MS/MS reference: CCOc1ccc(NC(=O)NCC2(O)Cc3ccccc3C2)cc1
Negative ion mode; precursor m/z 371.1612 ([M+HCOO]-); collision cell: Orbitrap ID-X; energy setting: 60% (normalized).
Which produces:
Ion m/z,Intensity,ion
41.998,76,CNO-
44.998,100,
105.070,3,C8H9-
107.037,33,C6H5NO-
162.092,5,C10H12NO-
